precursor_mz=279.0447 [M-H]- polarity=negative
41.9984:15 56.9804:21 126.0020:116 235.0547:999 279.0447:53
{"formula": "C12H12N2O4S", "precursor_ion": "C12H11N2O4S-", "rdbe": "8", "groups": "carboxylic acid, amide, thiophene", "smiles": "C(NC(=O)c1ccc(C(=O)O)s1)c1c(C)noc1C", "instrument": "Orbitrap ID-X", "collision_energy": "20% (normalized)"}
